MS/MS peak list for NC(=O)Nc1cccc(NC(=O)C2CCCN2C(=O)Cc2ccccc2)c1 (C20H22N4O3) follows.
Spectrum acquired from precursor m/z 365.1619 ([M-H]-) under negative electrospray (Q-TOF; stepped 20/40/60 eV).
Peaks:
[
107.0618 18 C6H7N2-
133.0404 3 C7H5N2O-
204.1143 53 C11H14N3O-
214.0875 5 C13H12NO2-
230.0938 6 C12H12N3O2-
247.1206 100 C12H15N4O2-
365.1631 6 C20H21N4O3-
]
CCS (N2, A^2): 192.9
